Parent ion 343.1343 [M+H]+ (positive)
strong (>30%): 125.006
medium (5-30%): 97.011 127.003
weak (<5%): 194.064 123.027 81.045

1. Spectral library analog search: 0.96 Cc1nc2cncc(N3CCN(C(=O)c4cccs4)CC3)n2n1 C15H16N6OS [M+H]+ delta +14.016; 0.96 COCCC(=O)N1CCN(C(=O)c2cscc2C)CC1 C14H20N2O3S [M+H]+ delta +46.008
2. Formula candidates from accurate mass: C13H27O6PS (+1.2 ppm), C13H25ClFN2O3P (-1.5 ppm), C16H18N6OS (+2.2 ppm), C14H23N4O2PS (-2.7 ppm), C14H28FO2PS2 (+5.2 ppm); 72 CHNOPSFCl formulas within 10 ppm
3. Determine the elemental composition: C16H18N6OS
4. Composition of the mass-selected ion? C16H19N6OS+
5. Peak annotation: 194.064 C10H12NOS+; 125.006 C6H5OS+; 97.011 C5H5S+
6. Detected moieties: amide; piperazine; thiophene
7. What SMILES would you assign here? Cc1nc2cncc(N3CCN(C(=O)c4ccc(C)s4)CC3)n2n1
8. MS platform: Bruker timsTOF Pro 2
9. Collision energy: 60 eV
10. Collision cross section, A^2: 181.2
